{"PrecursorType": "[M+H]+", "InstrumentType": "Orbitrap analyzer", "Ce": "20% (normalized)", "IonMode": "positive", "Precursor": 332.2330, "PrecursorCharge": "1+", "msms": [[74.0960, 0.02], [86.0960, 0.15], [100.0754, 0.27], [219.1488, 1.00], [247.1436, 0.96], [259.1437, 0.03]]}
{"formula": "C19H29N3O2", "smiles": "CCN(CC)C(=O)NC(Cc1ccccc1)C(=O)N1CCCCC1"}
